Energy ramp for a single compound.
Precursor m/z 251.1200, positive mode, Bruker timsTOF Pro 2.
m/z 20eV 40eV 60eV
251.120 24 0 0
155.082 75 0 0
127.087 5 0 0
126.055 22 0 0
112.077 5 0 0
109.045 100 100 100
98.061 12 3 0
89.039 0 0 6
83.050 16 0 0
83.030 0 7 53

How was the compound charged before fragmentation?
[M+H]+
For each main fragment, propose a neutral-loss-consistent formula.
155.082 C7H11N2O2+; 126.055 C6H8NO2+; 109.045 C7H6F+; 98.061 C5H8NO+; 83.050 C5H7O+
Neutral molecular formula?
C13H15FN2O2
Proposed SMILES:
CC1NC(=O)N(Cc2ccccc2F)C(=O)C1C
